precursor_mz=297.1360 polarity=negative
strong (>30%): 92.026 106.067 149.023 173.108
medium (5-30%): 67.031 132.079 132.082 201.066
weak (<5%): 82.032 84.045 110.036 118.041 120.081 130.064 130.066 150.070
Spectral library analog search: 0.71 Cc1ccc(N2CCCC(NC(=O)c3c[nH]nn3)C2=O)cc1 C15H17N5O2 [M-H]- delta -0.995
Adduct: [M-H]-
Mass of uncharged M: 298.1430
Possible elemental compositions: C8H20ClFN8O (0.0 ppm), C16H18N4O2 (+1.0 ppm), C8H22N6O4S (+3.2 ppm), C11H19ClN8 (+3.9 ppm), C13H24F2O3S (+6.2 ppm); 27 CHNOPSFCl formulas within 10 ppm
Which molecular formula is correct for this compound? C16H18N4O2
Predicted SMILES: Cc1ccc(N2CCCC(NC(=O)c3cc[nH]n3)C2=O)cc1
Which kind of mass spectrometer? Bruker timsTOF Pro 2
CE: 40 eV
Collision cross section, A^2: 180.5
